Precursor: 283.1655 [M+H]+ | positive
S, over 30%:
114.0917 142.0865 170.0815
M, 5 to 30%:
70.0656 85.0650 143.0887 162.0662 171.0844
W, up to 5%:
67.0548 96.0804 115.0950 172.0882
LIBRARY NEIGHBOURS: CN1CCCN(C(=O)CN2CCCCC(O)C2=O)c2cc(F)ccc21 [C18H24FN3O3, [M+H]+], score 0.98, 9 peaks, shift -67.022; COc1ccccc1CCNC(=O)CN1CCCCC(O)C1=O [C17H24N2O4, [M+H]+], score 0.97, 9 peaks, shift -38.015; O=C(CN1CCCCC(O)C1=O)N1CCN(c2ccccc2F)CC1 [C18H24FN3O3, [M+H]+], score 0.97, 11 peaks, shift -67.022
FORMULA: C14H22N2O4
PRECURSOR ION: C14H23N2O4+
SMILES: O=C(CN1CCCCC(O)C1=O)N1CC2(CCOC2)C1
INSTRUMENT: Bruker timsTOF Pro 2
COLLISION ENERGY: 20/40/60 eV combined
CCS: 168.2
